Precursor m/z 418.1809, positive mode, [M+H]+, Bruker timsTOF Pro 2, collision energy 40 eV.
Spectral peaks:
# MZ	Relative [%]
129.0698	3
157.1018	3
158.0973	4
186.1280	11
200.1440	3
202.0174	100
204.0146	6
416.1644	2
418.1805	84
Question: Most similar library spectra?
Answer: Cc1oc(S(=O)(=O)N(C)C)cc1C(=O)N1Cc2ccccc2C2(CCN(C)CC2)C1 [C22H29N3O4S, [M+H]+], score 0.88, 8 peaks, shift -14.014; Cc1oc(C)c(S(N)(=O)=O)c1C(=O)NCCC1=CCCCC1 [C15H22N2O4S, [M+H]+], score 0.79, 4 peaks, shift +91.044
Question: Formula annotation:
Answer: C21H27N3O4S
Question: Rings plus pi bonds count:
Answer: 10
Question: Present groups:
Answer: amide; tertiary amine; sulfonamide; benzene ring; piperidine; furan
Question: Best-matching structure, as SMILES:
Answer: CNS(=O)(=O)c1cc(C(=O)N2Cc3ccccc3C3(CCN(C)CC3)C2)c(C)o1
Question: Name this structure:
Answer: N,5-dimethyl-4-({1'-methyl-2,3-dihydro-1H-spiro[isoquinoline-4,4'-piperidin]-2-yl}carbonyl)furan-2-sulfonamide
